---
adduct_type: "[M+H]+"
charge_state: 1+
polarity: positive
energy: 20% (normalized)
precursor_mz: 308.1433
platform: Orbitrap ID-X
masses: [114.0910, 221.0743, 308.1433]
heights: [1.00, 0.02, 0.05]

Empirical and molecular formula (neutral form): C15H21N3O2S. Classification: Organoheterocyclic compounds > Benzimidazoles. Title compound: Fabomotizole. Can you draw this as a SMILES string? CCOc1ccc2nc(SCCN3CCOCC3)[nH]c2c1.
